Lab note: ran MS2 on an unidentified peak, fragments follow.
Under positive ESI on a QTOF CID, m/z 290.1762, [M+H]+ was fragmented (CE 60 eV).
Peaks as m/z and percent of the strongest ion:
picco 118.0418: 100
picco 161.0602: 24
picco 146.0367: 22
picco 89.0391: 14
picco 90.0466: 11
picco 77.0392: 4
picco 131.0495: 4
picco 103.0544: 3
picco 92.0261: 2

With [M+H]+ as the ion type, we get M = 290.1762 - 1.0073 = 289.1689.
Of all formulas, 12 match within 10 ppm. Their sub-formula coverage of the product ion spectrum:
C17H23NO3 +3.9 ppm, 100%
C11H24N5O2P +7.5 ppm, 64%
C10H20FN7O2 +9.2 ppm, 76%
C17H23NO3 is favoured by the fragmentation data (+3.9 ppm; RDBE 7).
Observed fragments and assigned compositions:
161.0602 C10H9O2+, loss of C7H15NO
146.0367 C9H6O2+, loss of C8H18NO
131.0495 C9H7O+, loss of C8H17NO2
118.0418 C8H6O+, loss of C9H18NO2
90.0466 C7H6+, loss of C10H18NO3
89.0391 C7H5+, loss of C10H19NO3
77.0392 C6H5+, loss of C11H19NO3; phenyl
Bond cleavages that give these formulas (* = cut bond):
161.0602 *Cc1cc2cc(OC)ccc2o1
146.0367 *c1cc2cc(OC)ccc2o1
131.0495 *Cc1cc2cc(*)ccc2o1
118.0418 *c1ccc2oc(*)cc2c1
What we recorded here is 4-ethoxy-1-[(5-methoxy-1-benzofuran-2-yl)methyl]piperidine, with formula C17H23NO3 and SMILES CCOC1CCN(Cc2cc3cc(OC)ccc3o2)CC1.
